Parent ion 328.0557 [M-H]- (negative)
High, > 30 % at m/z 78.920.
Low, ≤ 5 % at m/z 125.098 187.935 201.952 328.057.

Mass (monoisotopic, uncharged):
329.0627
Formula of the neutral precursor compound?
C14H20BrNO3
Which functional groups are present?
amide, alcohol, furan, aryl bromide
Proposed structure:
CC(O)(CNC(=O)c1coc(Br)c1)C1CCCCC1
Which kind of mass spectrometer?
Bruker timsTOF Pro 2
Collision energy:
40 eV
Collision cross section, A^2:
170.4
